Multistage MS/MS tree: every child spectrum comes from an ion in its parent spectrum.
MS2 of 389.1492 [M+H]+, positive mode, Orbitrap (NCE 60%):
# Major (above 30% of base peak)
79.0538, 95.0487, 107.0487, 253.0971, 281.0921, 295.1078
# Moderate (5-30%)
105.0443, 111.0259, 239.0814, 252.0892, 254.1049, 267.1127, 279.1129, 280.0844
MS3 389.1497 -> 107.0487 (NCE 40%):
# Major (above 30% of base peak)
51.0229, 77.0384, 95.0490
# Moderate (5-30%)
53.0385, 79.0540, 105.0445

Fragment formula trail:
C23H21N2O4+ -(C16H14N2O3)-> C7H7O+
{"formula": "C23H20N2O4", "smiles": "COc1ccc2oc(-c3cccc(NC(=O)COc4ccccc4)c3C)nc2c1", "name": "N-[3-(5-methoxy-1,3-benzoxazol-2-yl)-2-methylphenyl]-2-phenoxyacetamide"}
